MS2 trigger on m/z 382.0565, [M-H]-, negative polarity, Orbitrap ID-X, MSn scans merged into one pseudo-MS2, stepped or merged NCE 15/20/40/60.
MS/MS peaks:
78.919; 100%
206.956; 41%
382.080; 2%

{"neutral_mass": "383.0633", "formula": "C19H18BrN3O", "rdbe": "12", "class": "Organoheterocyclic compounds > Pyridines and derivatives > Halopyridines", "groups": "amide; nitrile; benzene ring; pyridine; aryl bromide", "smiles": "Brc1cccc(C=C(C#N)C(=O)NC(CCC)c2ccccc2)n1"}
